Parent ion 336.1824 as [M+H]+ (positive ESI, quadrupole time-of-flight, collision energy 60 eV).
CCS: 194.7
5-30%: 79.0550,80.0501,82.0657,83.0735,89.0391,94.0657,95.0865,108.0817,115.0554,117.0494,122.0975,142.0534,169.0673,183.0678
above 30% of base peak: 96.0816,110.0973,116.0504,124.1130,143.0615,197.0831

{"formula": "C19H21N5O", "smiles": "c1cc(-c2ccc(-c3noc(C45CCCN(CCC4)C5)n3)cc2)n[nH]1"}
